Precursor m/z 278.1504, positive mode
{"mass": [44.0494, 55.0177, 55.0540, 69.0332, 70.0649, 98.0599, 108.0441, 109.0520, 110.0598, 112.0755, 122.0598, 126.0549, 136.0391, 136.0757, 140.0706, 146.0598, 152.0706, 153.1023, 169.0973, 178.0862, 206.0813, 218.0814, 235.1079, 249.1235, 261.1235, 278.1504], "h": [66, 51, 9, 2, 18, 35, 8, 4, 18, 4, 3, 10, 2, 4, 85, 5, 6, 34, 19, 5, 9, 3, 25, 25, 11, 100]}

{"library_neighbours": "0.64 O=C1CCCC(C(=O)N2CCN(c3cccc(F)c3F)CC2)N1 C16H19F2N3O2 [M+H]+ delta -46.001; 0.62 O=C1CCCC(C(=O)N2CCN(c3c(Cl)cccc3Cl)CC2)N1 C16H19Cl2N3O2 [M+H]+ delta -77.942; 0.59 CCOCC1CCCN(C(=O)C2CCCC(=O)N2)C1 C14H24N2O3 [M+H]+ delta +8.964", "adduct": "[M+H]+", "formula": "C14H19N3O3", "fragments": "98.0599 C5H8NO+, 55.0177 C3H3O+, 44.0494 C2H6N+", "smiles": "NCCOc1ccc(NC(=O)C2CCC(=O)NC2)cc1", "instrument": "Orbitrap ID-X", "collision_energy": "NCE 20/30/60 merged"}
